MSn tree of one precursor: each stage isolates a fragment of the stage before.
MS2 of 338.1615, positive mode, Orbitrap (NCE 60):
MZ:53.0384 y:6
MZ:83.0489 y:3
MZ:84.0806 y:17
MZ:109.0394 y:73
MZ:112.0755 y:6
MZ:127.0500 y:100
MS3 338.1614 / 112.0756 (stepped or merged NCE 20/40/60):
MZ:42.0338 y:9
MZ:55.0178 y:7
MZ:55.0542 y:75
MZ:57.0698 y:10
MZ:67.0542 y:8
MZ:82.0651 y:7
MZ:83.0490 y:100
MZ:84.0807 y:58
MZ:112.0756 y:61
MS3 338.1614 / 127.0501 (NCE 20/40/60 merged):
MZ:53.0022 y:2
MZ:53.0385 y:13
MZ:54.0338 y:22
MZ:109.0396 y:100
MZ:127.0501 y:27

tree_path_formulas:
C18H20N5O2+, minus C12H10N4O gives C6H10NO+
ADDUCT	[M+H]+
FORMULA	C18H19N5O2
SMILES	Cc1cc(C(=O)N2CC(C)C(c3nc(-c4ccccc4)no3)C2)n[nH]1
